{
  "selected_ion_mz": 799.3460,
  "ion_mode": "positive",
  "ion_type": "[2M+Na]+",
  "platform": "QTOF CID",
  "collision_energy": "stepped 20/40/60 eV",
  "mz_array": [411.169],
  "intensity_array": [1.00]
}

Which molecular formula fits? C24H24N2O3
Exercise: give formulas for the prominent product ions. 411.169 C24H24N2NaO3+
